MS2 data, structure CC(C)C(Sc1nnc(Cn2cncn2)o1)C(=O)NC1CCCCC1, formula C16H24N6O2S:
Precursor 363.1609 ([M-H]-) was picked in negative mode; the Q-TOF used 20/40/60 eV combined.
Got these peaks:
* 68.026:17 <C2H2N3->
* 92.025:3
* 106.028:6
* 107.040:4
* 109.981:5
* 126.984:4
* 150.040:6 <C5H4N5O->
* 150.044:4
* 155.040:2
* 155.043:4 <C7H9NOS->
* 170.053:2
* 181.005:48
* 181.014:10
* 198.034:3 <C7H8N3O2S->
* 213.118:3
* 238.074:4
* 289.167:11
* 363.161:100 <C16H23N6O2S->
